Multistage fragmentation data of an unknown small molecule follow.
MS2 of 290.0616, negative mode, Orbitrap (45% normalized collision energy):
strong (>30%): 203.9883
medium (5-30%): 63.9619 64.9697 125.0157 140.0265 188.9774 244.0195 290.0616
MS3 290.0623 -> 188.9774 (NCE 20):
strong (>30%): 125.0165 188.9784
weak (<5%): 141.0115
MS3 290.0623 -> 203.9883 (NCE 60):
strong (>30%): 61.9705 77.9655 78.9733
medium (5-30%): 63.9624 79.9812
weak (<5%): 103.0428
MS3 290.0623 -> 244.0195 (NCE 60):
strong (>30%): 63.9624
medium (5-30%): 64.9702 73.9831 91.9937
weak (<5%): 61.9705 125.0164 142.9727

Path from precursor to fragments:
C12H17ClNO3S- -(C5H11NO)-> C7H6ClO2S-
C12H17ClNO3S- -(C5H10O)-> C7H7ClNO2S-
C12H17ClNO3S- -(C2H6O)-> C10H11ClNO2S-
Question: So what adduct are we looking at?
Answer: [M-H]-
Question: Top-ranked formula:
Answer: C12H18ClNO3S
Question: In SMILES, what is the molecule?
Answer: CCC(CCO)NS(=O)(=O)c1cccc(Cl)c1C
Question: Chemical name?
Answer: 3-chloro-N-(1-hydroxypentan-3-yl)-2-methylbenzene-1-sulfonamide
